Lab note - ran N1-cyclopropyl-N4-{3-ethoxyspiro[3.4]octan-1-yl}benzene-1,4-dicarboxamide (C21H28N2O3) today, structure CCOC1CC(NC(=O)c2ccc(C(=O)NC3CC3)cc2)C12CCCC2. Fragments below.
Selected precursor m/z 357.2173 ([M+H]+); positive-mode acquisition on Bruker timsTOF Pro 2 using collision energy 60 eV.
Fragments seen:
strong (>30%): 79.0547 [C6H7+] 77.0389 [C6H5+] 104.0259 [C7H4O+] 91.0546 [C7H7+]
medium (5-30%): 81.0704 [C6H9+] 105.0702 [C8H9+] 160.0768 [C10H10NO+] 115.0544 107.0863 [C8H11+] 103.0183 [C7H3O+]
weak (<5%): 132.0210 [C8H4O2+] 117.0575 [C8H7N+] 145.0529 [C9H7NO+]
Collision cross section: 202.3
